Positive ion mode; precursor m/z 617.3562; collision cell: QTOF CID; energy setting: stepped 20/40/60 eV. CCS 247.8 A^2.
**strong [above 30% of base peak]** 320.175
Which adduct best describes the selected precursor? [2M+Na]+
Which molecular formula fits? C18H23N3O
